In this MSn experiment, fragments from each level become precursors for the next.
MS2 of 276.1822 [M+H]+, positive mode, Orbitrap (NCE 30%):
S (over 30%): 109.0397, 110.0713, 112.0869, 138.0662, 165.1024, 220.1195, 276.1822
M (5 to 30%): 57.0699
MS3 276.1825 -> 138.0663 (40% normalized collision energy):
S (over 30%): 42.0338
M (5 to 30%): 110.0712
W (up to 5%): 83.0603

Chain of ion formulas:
C14H22N5O+ -(C8H14N2)-> C6H8N3O+
{"formula": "C14H21N5O", "smiles": "CC(C)Cn1ncc(C(=O)N(C)c2cnn(C)c2)c1C"}
